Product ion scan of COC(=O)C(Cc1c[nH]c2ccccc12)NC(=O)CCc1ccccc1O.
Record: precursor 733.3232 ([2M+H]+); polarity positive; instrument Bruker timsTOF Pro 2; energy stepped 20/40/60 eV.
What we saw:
{107.048 6 / 121.067 7 / 159.092 25 / 160.076 11 / 187.086 5 / 202.088 69 / 219.112 57 / 367.167 100}
Collision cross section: 264.5
